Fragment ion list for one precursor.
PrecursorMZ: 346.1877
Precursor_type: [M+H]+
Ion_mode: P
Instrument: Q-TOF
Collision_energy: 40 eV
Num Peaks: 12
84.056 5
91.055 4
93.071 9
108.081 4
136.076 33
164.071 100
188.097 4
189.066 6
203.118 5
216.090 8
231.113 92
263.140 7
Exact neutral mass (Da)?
345.1801
Give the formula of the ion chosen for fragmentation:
C17H24N5O3+
Top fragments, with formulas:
263.140 C14H19N2O3+; 231.113 C13H15N2O2+; 216.090 C10H10N5O+; 203.118 C12H15N2O+; 189.066 C10H9N2O2+; 164.071 C9H10NO2+; 136.076 C8H10NO+; 84.056 C3H6N3+
Write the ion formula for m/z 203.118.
C12H15N2O+
What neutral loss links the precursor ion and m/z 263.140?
C3H5N3
Q: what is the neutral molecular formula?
C17H23N5O3
rdbe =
9
Functional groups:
amide; methoxy; pyridine; pyrrolidine
Known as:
4-[(2S,4R)-4-methoxy-2-(4-methyl-4H-1,2,4-triazol-3-yl)pyrrolidine-1-carbonyl]-6-(propan-2-yl)pyridin-2-ol
Elucidated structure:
COC1CC(c2nncn2C)N(C(=O)c2cc(O)nc(C(C)C)c2)C1
